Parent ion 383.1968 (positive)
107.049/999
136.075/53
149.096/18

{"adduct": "[M+H]+", "formula": "C22H26N2O4", "precursor_ion": "C22H27N2O4+", "groups": "amide; lactam; methoxy; benzene ring", "smiles": "CCCOc1ccc(CNC(=O)C2CC(=O)N(c3ccc(OC)cc3)C2)cc1", "instrument": "Orbitrap ID-X", "collision_energy": "NCE 60"}
